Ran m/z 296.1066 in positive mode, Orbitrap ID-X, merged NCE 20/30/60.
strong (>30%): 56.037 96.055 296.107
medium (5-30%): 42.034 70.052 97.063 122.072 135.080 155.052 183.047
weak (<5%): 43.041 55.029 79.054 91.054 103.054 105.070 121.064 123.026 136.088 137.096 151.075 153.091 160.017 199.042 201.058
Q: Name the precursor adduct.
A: [M+H]+
Q: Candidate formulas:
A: C13H14F5NO (-0.8 ppm), C13H17N3O3S (+0.9 ppm), C11H19FNO5P (+2.8 ppm), C16H13F4N (+3.1 ppm); 17 CHNOPSFCl formulas within 5 ppm
Q: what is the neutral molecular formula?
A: C13H17N3O3S
Q: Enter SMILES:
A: c1(OC)cc(C)c(S(=O)(=O)Nc2cn[nH]c2C)cc1C
